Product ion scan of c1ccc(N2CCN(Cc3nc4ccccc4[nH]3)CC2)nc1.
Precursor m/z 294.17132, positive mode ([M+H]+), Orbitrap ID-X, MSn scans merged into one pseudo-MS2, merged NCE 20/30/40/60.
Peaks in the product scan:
over 30%: 96.04429 121.07591 147.09154 176.11824 294.17168
5 to 30%: 78.03375 131.06029 164.11822
